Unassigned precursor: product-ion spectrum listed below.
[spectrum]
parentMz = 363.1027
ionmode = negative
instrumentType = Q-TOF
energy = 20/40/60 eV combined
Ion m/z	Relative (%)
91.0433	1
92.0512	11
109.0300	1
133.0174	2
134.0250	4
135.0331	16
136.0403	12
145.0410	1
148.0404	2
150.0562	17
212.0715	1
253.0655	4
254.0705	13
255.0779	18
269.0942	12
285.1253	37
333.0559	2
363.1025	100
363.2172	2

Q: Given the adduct [M-H]-, what is the neutral mass? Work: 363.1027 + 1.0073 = 364.1100 Da.
Accurate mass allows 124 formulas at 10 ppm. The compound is C17H20N2O5S (+1.9 ppm, 9 rings plus double bonds).
MS2 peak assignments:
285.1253 C16H17N2O3-, loss of CH2O2S
269.0942 C15H13N2O3-, loss of C2H6O2S
150.0562 C8H8NO2-, loss of C9H11NO3S
92.0512 C6H6N-, loss of C11H13NO5S
Portions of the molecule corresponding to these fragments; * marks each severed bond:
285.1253 *Nc1ccccc1C(=O)NCc1ccc(OC)c(OC)c1
92.0512 *Nc1ccccc1*
Record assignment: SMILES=COc1ccc(CNC(=O)c2ccccc2NS(C)(=O)=O)cc1OC; formula=C17H20N2O5S
